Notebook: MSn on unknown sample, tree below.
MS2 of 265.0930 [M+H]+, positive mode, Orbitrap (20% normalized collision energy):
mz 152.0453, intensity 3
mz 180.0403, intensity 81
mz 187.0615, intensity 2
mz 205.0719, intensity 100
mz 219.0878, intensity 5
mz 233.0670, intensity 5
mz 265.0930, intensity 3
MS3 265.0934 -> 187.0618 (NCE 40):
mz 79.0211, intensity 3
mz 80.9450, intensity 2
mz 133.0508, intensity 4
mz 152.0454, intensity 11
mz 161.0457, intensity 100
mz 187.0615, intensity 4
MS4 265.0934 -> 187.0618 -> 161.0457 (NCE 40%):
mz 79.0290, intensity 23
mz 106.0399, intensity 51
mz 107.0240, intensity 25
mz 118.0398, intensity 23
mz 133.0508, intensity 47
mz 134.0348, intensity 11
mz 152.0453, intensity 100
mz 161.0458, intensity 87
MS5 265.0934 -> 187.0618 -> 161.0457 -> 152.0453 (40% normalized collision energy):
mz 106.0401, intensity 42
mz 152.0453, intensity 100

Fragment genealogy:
C11H13N4O4+ -(C2H6O3)-> C9H7N4O+ -(C2H2)-> C7H5N4O+
FORMULA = C11H12N4O4
SMILES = COC(=O)C(C)NC(=O)c1ccc2[nH]c(=O)[nH]c2n1
